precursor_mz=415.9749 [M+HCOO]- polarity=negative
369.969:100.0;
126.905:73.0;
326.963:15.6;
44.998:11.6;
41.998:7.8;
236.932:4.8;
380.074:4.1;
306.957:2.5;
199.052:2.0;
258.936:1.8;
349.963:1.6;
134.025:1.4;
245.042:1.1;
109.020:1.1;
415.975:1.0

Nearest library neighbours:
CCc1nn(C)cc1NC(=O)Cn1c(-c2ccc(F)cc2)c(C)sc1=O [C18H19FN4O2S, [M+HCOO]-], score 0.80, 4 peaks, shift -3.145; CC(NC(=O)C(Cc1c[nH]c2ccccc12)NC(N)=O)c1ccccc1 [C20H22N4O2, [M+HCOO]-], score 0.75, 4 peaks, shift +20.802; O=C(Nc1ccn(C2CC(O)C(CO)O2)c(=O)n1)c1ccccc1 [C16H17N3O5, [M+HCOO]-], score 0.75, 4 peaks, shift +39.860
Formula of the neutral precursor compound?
C9H11FIN3O4
Key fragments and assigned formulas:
369.969 C9H10FIN3O4-, 326.963 C8H9FIN2O3-, 236.932 C5H3FIN2-, 126.905 I-, 41.998 CNO-
Neutral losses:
CH2O2 (formic acid from the adduct) to 369.969
Can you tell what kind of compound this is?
Pyrimidine 2-deoxyribonucleosides
What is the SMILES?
Nc1nc(=O)n(C2OC(CO)C(O)C2F)cc1I
Identity:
Fiacitabine
MS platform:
Orbitrap ID-X, MSn scans merged into one pseudo-MS2
Which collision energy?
stepped or merged NCE 15/20/40/60
